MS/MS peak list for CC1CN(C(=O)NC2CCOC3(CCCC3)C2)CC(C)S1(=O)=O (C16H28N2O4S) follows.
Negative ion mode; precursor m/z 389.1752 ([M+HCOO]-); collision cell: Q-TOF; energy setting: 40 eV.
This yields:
Product m/z & int \\
162.0594 & 1.00 \\
237.1619 & 0.59 \\
63.9625 & 0.17 \\
64.9721 & 0.08 \\
